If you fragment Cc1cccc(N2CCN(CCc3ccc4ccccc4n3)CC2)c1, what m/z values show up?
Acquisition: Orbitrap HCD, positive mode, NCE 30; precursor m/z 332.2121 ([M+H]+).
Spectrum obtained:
mz,intensity,formula
70.0649,10,C4H8N+
146.0963,5,C10H12N+
189.1388,100,C12H17N2+
